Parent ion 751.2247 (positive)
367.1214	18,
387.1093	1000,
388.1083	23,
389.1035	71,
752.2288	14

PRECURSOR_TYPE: [2M+Na]+. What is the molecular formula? C18H21ClN2O4. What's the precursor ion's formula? C36H42Cl2N4NaO8+. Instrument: Bruker timsTOF Pro 2. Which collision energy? 20 eV. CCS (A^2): 264.9.
